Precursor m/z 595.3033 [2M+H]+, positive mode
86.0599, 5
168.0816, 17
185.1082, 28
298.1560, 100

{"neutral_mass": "297.1477", "formula": "C17H19N3O2", "precursor_ion": "C34H39N6O4+", "smiles": "O=C(NCc1cccc(-c2ccccn2)c1)C1CC(O)CN1", "instrument": "Bruker timsTOF Pro 2", "collision_energy": "stepped 20/40/60 eV", "ccs": "231.8"}
